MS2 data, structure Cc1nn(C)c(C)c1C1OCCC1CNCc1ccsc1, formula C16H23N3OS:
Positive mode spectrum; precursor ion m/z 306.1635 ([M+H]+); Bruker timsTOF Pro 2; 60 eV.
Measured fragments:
-----
[70.065,3]
[94.065,2]
[97.011,100]
[109.076,3]
[110.083,2]
[111.092,13]
[123.093,4]
[135.091,9]
[137.108,4]
[149.109,7]
[162.078,2]
-----
